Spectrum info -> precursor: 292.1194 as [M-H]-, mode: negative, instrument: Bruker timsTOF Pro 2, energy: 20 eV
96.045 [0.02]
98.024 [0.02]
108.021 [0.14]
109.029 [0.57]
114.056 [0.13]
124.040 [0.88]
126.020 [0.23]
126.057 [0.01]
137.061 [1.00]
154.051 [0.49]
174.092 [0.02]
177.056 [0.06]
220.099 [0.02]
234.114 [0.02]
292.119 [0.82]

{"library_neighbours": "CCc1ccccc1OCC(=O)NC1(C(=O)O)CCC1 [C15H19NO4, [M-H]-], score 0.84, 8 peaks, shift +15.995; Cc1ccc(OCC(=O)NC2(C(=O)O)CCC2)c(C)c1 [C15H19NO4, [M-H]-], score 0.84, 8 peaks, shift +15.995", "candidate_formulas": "C8H19N7O3S (-1.1 ppm), C15H19NO5 (+1.2 ppm), C10H20ClF4N3 (-5.2 ppm); 22 CHNOPSFCl formulas within 10 ppm", "formula": "C15H19NO5", "smiles": "CCOc1ccccc1OCC(=O)NC1(C(=O)O)CCC1"}
